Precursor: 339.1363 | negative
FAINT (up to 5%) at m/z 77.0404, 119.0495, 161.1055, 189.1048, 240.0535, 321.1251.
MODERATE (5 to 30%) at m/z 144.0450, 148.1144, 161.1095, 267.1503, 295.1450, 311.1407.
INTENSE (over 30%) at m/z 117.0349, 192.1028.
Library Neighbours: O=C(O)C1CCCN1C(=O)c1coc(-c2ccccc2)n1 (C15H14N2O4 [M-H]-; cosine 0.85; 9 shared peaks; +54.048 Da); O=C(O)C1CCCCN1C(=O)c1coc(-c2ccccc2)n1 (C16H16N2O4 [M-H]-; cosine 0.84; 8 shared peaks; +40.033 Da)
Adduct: [M-H]-
Formula: C19H20N2O4
Fragments: 311.1407 C18H19N2O3-; 295.1450 C18H19N2O2-; 267.1503 C17H19N2O-; 161.1095 C10H13N2-; 144.0450 C9H6NO-
Neutral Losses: CO (carbon monoxide) to 311.1407; CO2 (carbon dioxide) to 295.1450
Rdbe: 11
Name: 1-(2-phenyl-1,3-oxazole-4-carbonyl)-octahydro-1H-indole-2-carboxylic acid
Smiles: O=C(O)C1CC2CCCCC2N1C(=O)c1coc(-c2ccccc2)n1
Instrument: Bruker timsTOF Pro 2
Collision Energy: 40 eV
Ccs: 196.9
